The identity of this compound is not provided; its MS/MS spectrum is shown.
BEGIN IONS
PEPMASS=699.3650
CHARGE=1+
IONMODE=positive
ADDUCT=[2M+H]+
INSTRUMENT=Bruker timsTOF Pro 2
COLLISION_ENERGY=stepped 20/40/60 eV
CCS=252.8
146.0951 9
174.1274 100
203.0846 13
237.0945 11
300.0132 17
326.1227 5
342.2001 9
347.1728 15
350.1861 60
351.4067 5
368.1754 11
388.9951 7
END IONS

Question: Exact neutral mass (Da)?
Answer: 349.1790
Question: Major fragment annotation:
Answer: 350.1861 C21H24N3O2+; 174.1274 C12H16N+; 146.0951 C10H12N+
Question: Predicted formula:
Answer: C21H23N3O2
Question: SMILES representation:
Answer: COc1ccc(-c2nnc(C(C)Nc3cccc4c3CCCC4)o2)cc1
